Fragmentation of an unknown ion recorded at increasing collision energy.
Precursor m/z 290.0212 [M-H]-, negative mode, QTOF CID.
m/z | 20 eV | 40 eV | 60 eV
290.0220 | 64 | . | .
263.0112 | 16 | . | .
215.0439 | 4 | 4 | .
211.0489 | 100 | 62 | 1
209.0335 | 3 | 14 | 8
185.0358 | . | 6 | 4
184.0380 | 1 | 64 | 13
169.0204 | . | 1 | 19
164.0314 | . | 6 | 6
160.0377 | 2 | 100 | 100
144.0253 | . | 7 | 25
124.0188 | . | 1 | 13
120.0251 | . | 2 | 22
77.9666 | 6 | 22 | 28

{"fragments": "211.0489 C10H6F3N2-; 209.0335 C10H4F3N2-; 169.0204 C10H2FN2-; 77.9666 NO2S-", "formula": "C10H8F3N3O2S", "smiles": "c1cc(-n2cc(S(N)(=O)=O)cn2)cc(C(F)(F)F)c1", "name": "1-[3-(trifluoromethyl)phenyl]-1H-pyrazole-4-sulfonamide"}
